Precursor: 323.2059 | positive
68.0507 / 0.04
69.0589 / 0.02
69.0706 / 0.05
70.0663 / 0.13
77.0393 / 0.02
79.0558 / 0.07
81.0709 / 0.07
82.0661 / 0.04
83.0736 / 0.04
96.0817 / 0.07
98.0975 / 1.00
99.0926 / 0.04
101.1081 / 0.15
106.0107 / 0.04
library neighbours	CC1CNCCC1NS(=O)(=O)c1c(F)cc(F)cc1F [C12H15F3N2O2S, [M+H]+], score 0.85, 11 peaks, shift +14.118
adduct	[M+H]+
neutral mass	322.1980
candidate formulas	C14H25F3N4O (+1.8 ppm), C16H26N4O3 (-5.8 ppm), C9H26N10OS (-7.9 ppm), C13H27FN4O4 (-9.3 ppm); 20 CHNOPSFCl formulas within 10 ppm
formula	C14H25F3N4O
smiles	CC1CN(C(=O)NCC(F)(F)F)CCC1N1CCN(C)CC1
instrument	Bruker timsTOF Pro 2
collision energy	60 eV
ccs	165.8
